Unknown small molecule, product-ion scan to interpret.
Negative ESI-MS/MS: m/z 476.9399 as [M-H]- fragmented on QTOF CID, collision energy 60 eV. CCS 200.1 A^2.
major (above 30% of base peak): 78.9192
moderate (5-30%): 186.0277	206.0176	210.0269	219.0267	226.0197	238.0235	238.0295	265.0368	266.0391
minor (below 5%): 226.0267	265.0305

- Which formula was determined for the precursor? C16H10BrClF3N4OS-
- Fragment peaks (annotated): 238.0235 C10H3F3N3O-; 78.9192 Br-
- Any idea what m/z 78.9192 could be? Br-
- The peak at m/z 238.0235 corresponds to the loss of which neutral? C6H7BrClNS
- Diagnostic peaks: 78.9192 = bromide
- Which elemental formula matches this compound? C16H11BrClF3N4OS
- Which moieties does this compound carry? aniline nitrogen; pyridine; thiophene; trifluoromethyl; aryl chloride; aryl bromide
- What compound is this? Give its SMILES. O=c1c(Cl)c(NCCc2ccc(Br)s2)cnn1-c1ccc(C(F)(F)F)cn1
